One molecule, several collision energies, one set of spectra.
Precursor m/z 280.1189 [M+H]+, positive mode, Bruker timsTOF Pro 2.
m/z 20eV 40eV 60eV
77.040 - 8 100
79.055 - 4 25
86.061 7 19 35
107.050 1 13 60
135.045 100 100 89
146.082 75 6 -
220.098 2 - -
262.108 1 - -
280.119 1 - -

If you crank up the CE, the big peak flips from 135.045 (C8H7O2+) to 77.040 (C6H5+).
1. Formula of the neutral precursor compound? C14H17NO5
2. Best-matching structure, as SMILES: Cc1ccc(C(=O)N2CCOCC2CC(=O)O)c(O)c1
3. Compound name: 2-[4-(2-hydroxy-4-methylbenzoyl)morpholin-3-yl]acetic acid
